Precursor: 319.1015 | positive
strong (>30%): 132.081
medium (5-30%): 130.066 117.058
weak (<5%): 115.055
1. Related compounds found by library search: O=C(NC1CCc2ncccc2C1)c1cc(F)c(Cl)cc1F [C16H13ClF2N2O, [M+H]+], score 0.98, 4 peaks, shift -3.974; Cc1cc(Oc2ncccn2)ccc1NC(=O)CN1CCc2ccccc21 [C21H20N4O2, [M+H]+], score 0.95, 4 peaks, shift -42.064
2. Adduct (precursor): [M+H]+
3. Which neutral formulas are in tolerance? C14H17ClF2N2O2 (-1.4 ppm), C17H16ClFN2O (+2.2 ppm), C9H17F3N4O3S (-9.8 ppm); 66 CHNOPSFCl formulas within 10 ppm
4. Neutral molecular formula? C17H16ClFN2O
5. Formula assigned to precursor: C17H17ClFN2O+
6. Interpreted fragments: 132.081 C9H10N+, 130.066 C9H8N+, 117.058 C8H7N+, 115.055 C9H7+
7. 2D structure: Cc1c(F)ccc(Cl)c1C(=O)NC1CCc2ncccc2C1
8. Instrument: Bruker timsTOF Pro 2
9. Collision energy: 40 eV
10. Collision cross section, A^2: 171.2
